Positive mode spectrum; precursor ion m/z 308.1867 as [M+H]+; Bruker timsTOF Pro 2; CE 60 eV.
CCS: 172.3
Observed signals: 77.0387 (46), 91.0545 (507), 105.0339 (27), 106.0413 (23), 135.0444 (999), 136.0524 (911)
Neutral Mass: 307.1784
Precursor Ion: C17H26NO4+
Fragments: 136.0524 C8H8O2+, 135.0444 C8H7O2+, 91.0545 C7H7+, 77.0387 C6H5+
Diagnostic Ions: 91.0545 = benzyl/tropylium, 77.0387 = phenyl
Formula: C17H25NO4
Rdbe: 6
Groups: amide, methoxy, benzene ring
Smiles: CCC1OCCCC1C(=O)NCc1cccc(OC)c1OC
